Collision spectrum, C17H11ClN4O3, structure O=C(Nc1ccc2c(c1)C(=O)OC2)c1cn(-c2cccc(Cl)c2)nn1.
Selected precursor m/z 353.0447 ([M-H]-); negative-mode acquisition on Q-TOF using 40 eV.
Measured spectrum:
104.051 267 C7H6N-
128.050 648
148.041 81 C8H6NO2-
150.012 999
172.042 108
253.055 106
281.047 41
CCS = 187.0
